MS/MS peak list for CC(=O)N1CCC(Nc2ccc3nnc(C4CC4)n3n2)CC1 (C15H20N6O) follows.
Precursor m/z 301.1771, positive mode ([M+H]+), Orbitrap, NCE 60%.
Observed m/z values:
mz = [54.0336, 56.0492, 84.0804, 176.0927];
intensity = [73, 36, 100, 57];
ion = ["C3H4N+", "C3H6N+", "C5H10N+", "C8H10N5+"]
